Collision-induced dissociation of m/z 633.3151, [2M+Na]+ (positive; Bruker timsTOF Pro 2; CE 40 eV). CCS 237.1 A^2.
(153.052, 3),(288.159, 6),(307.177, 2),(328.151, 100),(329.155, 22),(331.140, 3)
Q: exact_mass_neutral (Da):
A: 305.1627
Q: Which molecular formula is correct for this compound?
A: C17H23NO4
Q: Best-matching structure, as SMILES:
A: CCC(CNC(=O)C1CCCCO1)(C(=O)O)c1ccccc1
Q: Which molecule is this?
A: 2-{[(oxan-2-yl)formamido]methyl}-2-phenylbutanoic acid
